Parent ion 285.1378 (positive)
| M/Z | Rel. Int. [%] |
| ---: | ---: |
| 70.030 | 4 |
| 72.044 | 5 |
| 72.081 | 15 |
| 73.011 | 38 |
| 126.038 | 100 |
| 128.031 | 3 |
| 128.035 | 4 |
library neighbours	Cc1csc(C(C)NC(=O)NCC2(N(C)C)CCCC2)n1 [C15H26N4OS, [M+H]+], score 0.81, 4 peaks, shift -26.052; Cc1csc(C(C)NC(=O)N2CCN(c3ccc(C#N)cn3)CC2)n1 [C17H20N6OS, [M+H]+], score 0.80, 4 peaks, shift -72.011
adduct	[M+H]+
neutral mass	284.1307
formula	C12H20N4O2S
smiles	Cc1csc(C(C)NC(=O)NC(C)C(=O)N(C)C)n1
instrument	Bruker timsTOF Pro 2
collision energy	60 eV
ccs	161.4
